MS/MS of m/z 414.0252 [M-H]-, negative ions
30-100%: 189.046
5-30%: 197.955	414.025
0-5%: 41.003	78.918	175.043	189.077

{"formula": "C19H15BrFN3O2", "smiles": "O=C(NCCn1nc(-c2ccc(F)cc2)ccc1=O)c1cccc(Br)c1", "instrument": "Orbitrap ID-X", "collision_energy": "NCE 15/20/60 merged"}
